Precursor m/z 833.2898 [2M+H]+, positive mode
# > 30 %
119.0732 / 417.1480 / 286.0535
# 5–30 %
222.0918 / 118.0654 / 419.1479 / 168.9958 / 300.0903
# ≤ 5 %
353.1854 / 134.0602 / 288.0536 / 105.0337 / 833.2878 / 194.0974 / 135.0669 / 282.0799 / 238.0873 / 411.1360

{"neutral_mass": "416.1406", "formula": "C21H24N2O5S", "fragments": "417.1480 C21H25N2O5S+; 286.0535 C15H12NO3S+; 119.0732 C8H9N+", "diagnostic_ions": "105.0337 = benzoyl", "smiles": "CC(C)CNC(=O)COC(=O)c1cccc(S(=O)(=O)N2CCc3ccccc32)c1", "instrument": "Bruker timsTOF Pro 2", "collision_energy": "stepped 20/40/60 eV", "ccs": "277.2"}
